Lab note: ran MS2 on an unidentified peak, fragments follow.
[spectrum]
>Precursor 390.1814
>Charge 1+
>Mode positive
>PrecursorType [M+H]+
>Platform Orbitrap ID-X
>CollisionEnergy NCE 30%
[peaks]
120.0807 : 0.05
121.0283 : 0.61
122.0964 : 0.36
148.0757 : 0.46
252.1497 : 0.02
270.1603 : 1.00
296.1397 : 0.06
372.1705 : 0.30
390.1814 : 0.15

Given [M+H]+, one obtains M = 390.1814 - 1.0073 = 389.1741 Da.
At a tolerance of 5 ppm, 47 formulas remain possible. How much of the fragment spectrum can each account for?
C14H25FN7O3P +0.2 ppm, 100%
C15H25ClFN7O2 -0.3 ppm, 100%
C23H23N3O3 +0.5 ppm, 100%
C13H21F2N9O3 +1.5 ppm, 100%
C15H27N5O5S +2.1 ppm, 100%
Fragment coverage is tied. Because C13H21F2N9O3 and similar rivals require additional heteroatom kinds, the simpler C23H23N3O3 is chosen (+0.5 ppm; RDBE 14).
The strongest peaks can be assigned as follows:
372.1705 C23H22N3O2+, loss of water (H2O)
296.1397 C17H18N3O2+, loss of C6H6O
270.1603 C16H20N3O+, loss of C7H4O2
148.0757 C9H10NO+, loss of C14H14N2O2
122.0964 C8H12N+, loss of C15H12N2O3
121.0283 C7H5O2+, loss of C16H19N3O
120.0807 C8H10N+, loss of C15H14N2O3
Cleavage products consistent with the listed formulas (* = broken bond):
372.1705 *c1ccc(C(=O)Nc2cc(NC(=O)c3cccc(N(C)C)c3)ccc2C)cc1
296.1397 *C(=O)Nc1cc(NC(=O)c2cccc(N(C)C)c2)ccc1C
270.1603 *Nc1cc(NC(=O)c2cccc(N(C)C)c2)ccc1C
148.0757 *C(=O)c1cccc(N(C)C)c1
Verdict: Cc1ccc(NC(=O)c2cccc(N(C)C)c2)cc1NC(=O)c1ccc(O)cc1 (formula C23H23N3O3).
